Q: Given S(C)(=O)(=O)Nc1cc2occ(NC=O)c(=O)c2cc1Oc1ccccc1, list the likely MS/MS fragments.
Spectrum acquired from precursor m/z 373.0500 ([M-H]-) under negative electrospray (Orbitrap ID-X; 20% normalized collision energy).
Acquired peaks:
**over 30%** 295.071; 373.048
**5 to 30%** 294.064
